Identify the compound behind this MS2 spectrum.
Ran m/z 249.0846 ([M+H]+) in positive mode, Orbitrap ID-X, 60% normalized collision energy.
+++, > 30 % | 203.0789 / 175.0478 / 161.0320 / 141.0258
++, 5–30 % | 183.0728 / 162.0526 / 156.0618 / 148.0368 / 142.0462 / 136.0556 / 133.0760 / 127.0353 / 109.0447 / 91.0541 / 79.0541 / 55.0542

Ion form [M+H]+; neutral M computed as 249.0846 - 1.0073 = 248.0773.
Candidates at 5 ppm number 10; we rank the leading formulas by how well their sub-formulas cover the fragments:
C10H11F3N2O2 +0.2 ppm, 100%
C8H8N8O2 +1.2 ppm, 66%
C5H12ClF3N6 +3.7 ppm, 44%
The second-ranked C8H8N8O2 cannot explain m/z 141.0258, whereas C10H11F3N2O2 assigns it as C6H3F2N2+.
Given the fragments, C10H11F3N2O2 is the most plausible formula (+0.2 ppm; RDBE 5).
Can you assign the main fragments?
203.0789 C9H10F3N2+, loss of formic acid (or H2O + CO) (CH2O2)
183.0728 C9H9F2N2+, loss of CH3FO2
175.0478 C7H6F3N2+, loss of C3H6O2 (methyl acetate or propionic acid)
161.0320 C6H4F3N2+, loss of C4H8O2
141.0258 C6H3F2N2+, loss of C4H9FO2
133.0760 C8H9N2+, loss of C2H3F3O2
55.0542 C4H7+, loss of C6H5F3N2O2
In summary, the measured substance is O=C(O)Cn1nc(C(F)(F)F)c2c1CCCC2, of composition C10H11F3N2O2.
